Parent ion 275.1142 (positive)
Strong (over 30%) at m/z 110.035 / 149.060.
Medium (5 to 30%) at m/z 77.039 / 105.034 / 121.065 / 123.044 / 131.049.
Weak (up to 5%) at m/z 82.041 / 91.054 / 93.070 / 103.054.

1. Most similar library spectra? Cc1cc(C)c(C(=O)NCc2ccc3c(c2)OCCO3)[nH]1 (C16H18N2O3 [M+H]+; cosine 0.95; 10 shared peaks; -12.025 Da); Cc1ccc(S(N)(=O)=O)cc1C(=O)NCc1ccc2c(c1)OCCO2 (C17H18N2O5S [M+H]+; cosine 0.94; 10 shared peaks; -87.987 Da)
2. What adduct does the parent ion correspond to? [M+H]+
3. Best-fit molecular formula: C13H14N4O3
4. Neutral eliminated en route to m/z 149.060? C4H6N4O
5. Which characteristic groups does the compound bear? urea; benzene ring; pyrazole
6. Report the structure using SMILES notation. O=C(NCc1ccc2c(c1)OCCO2)Nc1cn[nH]c1
7. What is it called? 1-[(2,3-dihydro-1,4-benzodioxin-6-yl)methyl]-3-(1H-pyrazol-4-yl)urea
8. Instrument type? Bruker timsTOF Pro 2
9. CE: 40 eV
10. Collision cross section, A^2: 172.2
